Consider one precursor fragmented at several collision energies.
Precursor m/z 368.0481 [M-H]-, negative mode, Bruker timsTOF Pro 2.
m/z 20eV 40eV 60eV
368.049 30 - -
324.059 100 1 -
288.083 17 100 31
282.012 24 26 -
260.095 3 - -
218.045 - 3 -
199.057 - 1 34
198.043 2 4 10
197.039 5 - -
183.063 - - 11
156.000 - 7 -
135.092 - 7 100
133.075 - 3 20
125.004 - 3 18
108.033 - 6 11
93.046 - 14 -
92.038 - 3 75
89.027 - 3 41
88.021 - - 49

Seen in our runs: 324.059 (C14H15ClN3O2S-) tops the low-energy scan, 135.092 (C8H11N2-) tops the high-energy scan.
Which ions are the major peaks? 324.059 C14H15ClN3O2S-; 288.083 C14H14N3O2S-; 282.012 C11H9ClN3O2S-; 135.092 C8H11N2-; 133.075 C8H9N2-; 93.046 C5H5N2-; 92.038 C5H4N2-; 89.027 C6H3N-. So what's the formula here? C15H16ClN3O4S. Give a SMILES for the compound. CC1CCCc2nc(S(=O)(=O)Nc3ccc(Cl)c(C(=O)O)c3)cn21.
